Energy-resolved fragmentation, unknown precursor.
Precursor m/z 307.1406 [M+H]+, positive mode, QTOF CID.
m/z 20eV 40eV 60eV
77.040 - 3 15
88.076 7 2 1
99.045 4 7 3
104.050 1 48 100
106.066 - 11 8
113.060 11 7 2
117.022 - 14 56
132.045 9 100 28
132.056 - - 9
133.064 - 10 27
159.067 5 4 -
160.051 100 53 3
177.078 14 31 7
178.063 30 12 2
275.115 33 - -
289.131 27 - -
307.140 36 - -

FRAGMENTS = 289.131 C14H17N4O3+, 275.115 C13H15N4O3+, 177.078 C8H9N4O+, 160.051 C8H6N3O+, 113.060 C6H9O2+, 77.040 C6H5+
FORMULA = C14H18N4O4
SMILES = COCC(C)(CC(=O)O)NC(=O)c1ccc2c(c1)nnn2C
